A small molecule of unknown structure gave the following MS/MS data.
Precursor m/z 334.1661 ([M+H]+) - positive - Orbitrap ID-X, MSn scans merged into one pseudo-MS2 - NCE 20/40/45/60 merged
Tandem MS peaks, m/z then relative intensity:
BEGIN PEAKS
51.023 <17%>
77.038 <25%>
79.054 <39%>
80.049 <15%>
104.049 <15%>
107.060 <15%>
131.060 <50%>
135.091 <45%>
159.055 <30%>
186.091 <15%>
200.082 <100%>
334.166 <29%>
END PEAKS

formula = C19H19N5O
smiles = Cc1cc(NC(=O)c2ncnc3c2CCCC3)n(-c2ccccc2)n1
